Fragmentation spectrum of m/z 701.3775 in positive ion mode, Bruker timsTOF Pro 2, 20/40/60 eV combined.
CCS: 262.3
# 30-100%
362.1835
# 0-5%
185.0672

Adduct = [2M+Na]+
Formula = C20H25N3O2
Precursor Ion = C40H50N6NaO4+
